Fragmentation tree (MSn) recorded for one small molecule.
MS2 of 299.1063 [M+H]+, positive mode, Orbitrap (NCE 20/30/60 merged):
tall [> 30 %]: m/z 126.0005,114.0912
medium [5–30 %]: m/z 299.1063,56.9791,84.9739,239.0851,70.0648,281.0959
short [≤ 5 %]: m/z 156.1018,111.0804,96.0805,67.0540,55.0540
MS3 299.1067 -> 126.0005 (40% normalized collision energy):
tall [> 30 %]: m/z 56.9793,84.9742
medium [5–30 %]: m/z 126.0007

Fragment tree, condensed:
C13H19N2O4S+ -(C8H15NO3)-> C5H4NOS+
Q: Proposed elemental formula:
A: C13H18N2O4S
Q: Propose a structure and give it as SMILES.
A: Cc1nscc1C(=O)N(CCC(=O)O)CC1CCCO1
